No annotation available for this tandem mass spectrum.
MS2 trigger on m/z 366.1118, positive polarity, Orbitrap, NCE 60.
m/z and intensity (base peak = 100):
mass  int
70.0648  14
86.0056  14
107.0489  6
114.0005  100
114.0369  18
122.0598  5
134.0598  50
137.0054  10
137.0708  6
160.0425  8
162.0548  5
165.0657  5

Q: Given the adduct [M+H]+, what is the neutral mass? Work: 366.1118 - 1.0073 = 365.1045 Da.
We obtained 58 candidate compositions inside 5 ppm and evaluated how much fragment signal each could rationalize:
C16H19N3O5S 0.0 ppm, 100%
C14H21F2N3O2S2 +0.5 ppm, 100%
C11H20ClN7O3S +2.3 ppm, 100%
Candidate C16H19N3O5S preferred (0.0 ppm, RDBE 9); candidates such as C14H21F2N3O2S2 achieve the same coverage only with more heteroatom kinds.
Explained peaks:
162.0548 C9H8NO2+, loss of C7H12N2O3S
160.0425 C6H10NO2S+, loss of C10H10N2O3
137.0708 C7H9N2O+, loss of C9H11NO4S
137.0054 C7H5OS+, loss of C9H15N3O4
134.0598 C8H8NO+, loss of C8H12N2O4S
114.0369 C5H8NS+, loss of C11H12N2O5
114.0005 C4H4NOS+, loss of C12H16N2O4
107.0489 C7H7O+, loss of C9H13N3O4S
70.0648 C4H8N+, loss of C12H12N2O5S
Parts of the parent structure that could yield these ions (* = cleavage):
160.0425 *C1SC(C)(C)C(C(=O)O)N1*
134.0598 *C(=O)C(N)c1ccc(*)cc1
107.0489 *C(*)c1ccc(O)cc1
The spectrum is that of amoxicillin, C16H19N3O5S, SMILES CC1(C)SC2C(NC(=O)C(N)c3ccc(O)cc3)C(=O)N2C1C(=O)O.
Identify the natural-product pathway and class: Amino acids and Peptides / β-lactams / Penicillins
Isolated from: Podophyllum peltatum, Arundo donax
